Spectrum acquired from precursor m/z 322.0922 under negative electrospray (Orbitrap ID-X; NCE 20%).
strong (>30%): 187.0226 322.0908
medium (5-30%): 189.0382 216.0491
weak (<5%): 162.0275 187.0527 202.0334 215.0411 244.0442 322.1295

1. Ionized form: [M-H]-
2. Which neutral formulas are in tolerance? C14H12F3N5O (+0.3 ppm), C11H21F4NOS2 (-1.8 ppm), C11H13F4N5O2 (-3.3 ppm), C11H19ClFN5OS (+3.7 ppm); 26 CHNOPSFCl formulas within 5 ppm
3. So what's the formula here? C14H12F3N5O
4. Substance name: 1-phenyl-2-{[3-(trifluoromethyl)-[1,2,4]triazolo[4,3-b]pyridazin-6-yl]amino}ethan-1-ol
5. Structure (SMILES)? OC(CNc1ccc2nnc(C(F)(F)F)n2n1)c1ccccc1
